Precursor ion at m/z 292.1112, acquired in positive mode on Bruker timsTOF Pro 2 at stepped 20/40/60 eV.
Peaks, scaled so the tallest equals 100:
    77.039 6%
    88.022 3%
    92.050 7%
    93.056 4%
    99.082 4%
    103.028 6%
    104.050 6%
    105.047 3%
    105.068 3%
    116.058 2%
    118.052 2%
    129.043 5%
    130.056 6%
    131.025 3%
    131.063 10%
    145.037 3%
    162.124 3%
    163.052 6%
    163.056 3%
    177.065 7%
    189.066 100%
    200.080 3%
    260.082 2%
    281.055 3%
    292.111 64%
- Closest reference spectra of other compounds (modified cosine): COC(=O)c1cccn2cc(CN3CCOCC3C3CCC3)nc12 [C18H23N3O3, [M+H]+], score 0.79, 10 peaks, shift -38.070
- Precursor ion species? [M+H]+
- Anyone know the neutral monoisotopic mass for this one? 291.1041
- Formula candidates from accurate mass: C14H17N3O2S (-0.8 ppm), C8H16F3N3O5 (-1.0 ppm), C15H18NO3P (+5.1 ppm); 37 CHNOPSFCl formulas within 10 ppm
- Composition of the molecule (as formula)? C14H17N3O2S
- Give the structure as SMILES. COC(=O)c1cccn2cc(CN3CCSCC3)nc12
